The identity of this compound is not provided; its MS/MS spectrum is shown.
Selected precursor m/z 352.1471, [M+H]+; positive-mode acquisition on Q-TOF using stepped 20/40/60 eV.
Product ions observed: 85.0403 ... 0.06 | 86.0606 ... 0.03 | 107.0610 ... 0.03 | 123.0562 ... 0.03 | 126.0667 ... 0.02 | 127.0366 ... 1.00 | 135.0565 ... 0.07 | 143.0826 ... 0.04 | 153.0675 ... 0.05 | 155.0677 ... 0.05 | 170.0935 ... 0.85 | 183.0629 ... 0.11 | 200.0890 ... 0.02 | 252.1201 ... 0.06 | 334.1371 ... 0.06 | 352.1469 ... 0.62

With [M+H]+ as the ion type, we get M = 352.1471 - 1.0073 = 351.1398.
Tolerance 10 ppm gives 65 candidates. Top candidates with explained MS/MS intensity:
C17H19F2N3O3 +1.1 ppm, 100%
C12H17N9O4 -1.5 ppm, 100%
C14H20F3N3O4 -2.2 ppm, 100%
C11H20F2N7O2P +4.0 ppm, 100%
C10H16F3N9O2 +5.5 ppm, 100%
On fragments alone C17H19F2N3O3 and C12H17N9O4 are a draw. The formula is C17H19F2N3O3 (+1.1 ppm, RDBE 9).
Annotated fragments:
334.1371 C17H18F2N3O2+, loss of water (H2O)
252.1201 C14H16F2NO+, loss of C3H4N2O2
183.0629 C10H9F2O+, loss of C7H11N3O2
127.0366 C7H5F2+, loss of C10H15N3O3
85.0403 C3H5N2O+, loss of C14H15F2NO2
Annotated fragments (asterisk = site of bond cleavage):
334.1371 *CC(NC(=O)CCCc1cc(F)ccc1F)C(C*)Oc1cn[nH]c1
183.0629 *C(=O)CCCc1cc(F)ccc1F
127.0366 *Cc1cc(F)ccc1F
85.0403 *Oc1cn[nH]c1
Formula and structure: C17H19F2N3O3; O=C(CCCc1cc(F)ccc1F)NC1COCC1Oc1cn[nH]c1
